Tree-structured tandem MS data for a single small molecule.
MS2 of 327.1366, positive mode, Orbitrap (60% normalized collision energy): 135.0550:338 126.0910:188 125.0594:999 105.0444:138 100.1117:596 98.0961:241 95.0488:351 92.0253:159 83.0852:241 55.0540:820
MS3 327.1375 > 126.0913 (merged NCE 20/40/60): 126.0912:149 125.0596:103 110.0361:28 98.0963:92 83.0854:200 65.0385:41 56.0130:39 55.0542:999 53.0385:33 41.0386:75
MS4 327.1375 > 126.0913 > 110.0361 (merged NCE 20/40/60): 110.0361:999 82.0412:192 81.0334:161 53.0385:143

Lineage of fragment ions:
C15H23N2O4S+ -(C8H11NO3S)-> C7H12NO+
Q: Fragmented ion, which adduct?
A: [M+H]+
Q: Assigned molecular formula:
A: C15H22N2O4S
Q: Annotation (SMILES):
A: COc1cccc(S(=O)(=O)NCC(=O)N2CCCCCC2)c1
